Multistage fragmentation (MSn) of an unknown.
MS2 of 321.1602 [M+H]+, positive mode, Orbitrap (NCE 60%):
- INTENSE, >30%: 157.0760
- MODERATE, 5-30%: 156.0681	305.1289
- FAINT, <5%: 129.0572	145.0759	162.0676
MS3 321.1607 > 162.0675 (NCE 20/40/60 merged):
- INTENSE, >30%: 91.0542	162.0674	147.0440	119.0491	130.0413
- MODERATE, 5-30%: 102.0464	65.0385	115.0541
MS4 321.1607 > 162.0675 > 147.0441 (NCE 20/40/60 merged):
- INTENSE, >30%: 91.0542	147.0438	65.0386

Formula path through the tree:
C20H21N2O2+ -(C10H11N2)-> C10H10O2+ -(CH3)-> C9H7O2+
formula: C20H20N2O2
smiles: COc1cc2c(cc1OC)CN(c1ccnc3ccccc13)CC2
